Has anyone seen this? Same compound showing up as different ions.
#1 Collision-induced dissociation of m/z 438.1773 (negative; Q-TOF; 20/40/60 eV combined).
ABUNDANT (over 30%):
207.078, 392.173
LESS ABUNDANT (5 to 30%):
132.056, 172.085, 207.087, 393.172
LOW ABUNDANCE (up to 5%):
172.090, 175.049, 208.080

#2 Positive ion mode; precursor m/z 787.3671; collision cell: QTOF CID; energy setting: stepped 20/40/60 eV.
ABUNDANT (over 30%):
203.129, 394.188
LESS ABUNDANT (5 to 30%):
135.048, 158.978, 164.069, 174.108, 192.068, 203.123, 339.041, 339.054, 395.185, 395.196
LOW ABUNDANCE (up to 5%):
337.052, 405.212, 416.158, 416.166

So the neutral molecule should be 393.1791 from 438.1773 as [M+HCOO]-, 393.1799 from 787.3671 as [2M+H]+.
- Formula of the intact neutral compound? C21H23N5O3
- Which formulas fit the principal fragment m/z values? from the [M+HCOO]- precursor, 392.173 C21H22N5O3-; 207.078 C10H11N2O3-; 172.090 C10H10N3-; 132.056 C7H6N3-
- Output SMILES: COc1ccccc1C(=O)NCC(=O)N1CCCC(c2nnc3ccccn23)C1
